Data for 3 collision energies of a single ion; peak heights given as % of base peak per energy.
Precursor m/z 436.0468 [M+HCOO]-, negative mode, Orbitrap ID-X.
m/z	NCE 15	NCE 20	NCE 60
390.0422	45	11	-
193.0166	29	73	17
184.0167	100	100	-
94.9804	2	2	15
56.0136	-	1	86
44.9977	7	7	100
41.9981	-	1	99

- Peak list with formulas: 390.0422 C18H14Cl2N3O3-; 193.0166 C9H6ClN2O-; 184.0167 C8H7ClNO2-; 56.0136 C2H2NO-; 41.9981 CNO-
- What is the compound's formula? C18H15Cl2N3O3
- Please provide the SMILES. COc1cc(C(=O)NCCc2nc(-c3cccc(Cl)c3)no2)ccc1Cl
